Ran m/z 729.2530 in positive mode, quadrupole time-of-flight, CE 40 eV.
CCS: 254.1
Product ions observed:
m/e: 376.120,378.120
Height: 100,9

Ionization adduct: [2M+Na]+. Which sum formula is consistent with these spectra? C18H19N5OS. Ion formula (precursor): C36H38N10NaO2S2+.
